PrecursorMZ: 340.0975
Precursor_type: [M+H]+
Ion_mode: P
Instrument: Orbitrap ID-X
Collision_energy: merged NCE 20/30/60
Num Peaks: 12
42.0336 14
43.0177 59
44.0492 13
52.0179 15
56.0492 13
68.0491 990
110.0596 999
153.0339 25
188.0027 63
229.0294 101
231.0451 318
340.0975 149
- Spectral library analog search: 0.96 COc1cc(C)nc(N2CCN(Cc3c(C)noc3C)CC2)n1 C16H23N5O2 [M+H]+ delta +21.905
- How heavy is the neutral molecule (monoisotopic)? 339.0905
- What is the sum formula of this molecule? C16H19Cl2N3O
- Precursor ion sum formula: C16H20Cl2N3O+
- Fragment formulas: 231.0451 C10H13Cl2N2+; 229.0294 C10H11Cl2N2+; 188.0027 C8H8Cl2N+; 110.0596 C6H8NO+; 68.0491 C4H6N+
- Write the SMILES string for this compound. N1(c2cccc(Cl)c2Cl)CCN(Cc2c(C)noc2C)CC1
